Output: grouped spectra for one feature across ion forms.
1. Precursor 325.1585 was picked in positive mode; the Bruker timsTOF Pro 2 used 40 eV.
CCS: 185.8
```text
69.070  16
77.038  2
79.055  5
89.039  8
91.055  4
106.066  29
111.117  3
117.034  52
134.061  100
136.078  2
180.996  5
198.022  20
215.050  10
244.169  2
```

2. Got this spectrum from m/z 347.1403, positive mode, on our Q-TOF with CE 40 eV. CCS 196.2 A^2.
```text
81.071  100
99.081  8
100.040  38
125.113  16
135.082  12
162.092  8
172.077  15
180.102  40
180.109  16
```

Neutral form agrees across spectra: 324.1512 from 325.1585 as [M+H]+, 324.1511 from 347.1403 as [M+Na]+.
1. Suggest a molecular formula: C16H24N2O3S
2. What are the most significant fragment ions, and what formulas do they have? from the [M+H]+ precursor, 198.022 C8H8NO3S+, 134.061 C8H8NO+, 117.034 C8H5O+, 106.066 C7H8N+, 69.070 C5H9+
3. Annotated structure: O=S(N)(=O)c1ccc(C)cc1C(=O)NC1CCC(C)(C)CC1
